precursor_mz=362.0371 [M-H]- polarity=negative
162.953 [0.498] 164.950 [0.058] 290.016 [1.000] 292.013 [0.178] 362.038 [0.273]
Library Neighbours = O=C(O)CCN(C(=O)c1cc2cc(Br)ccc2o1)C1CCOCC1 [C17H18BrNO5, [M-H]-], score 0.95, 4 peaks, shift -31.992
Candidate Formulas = C10H13ClF3N3O6 (-0.3 ppm), C15H16Cl2FNO4 (+0.9 ppm), C12H15FN3O5PS (-2.8 ppm), C8H10ClF4N7O3 (-7.2 ppm); 134 CHNOPSFCl formulas within 10 ppm
Formula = C15H16Cl2FNO4
Fragments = 290.016 C12H11Cl2FNO2-; 162.953 C6H2Cl2F-
Smiles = O=C(O)CCN(C(=O)c1cc(F)c(Cl)cc1Cl)C1CCOCC1
Instrument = Bruker timsTOF Pro 2
Collision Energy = 20 eV
Ccs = 179.4
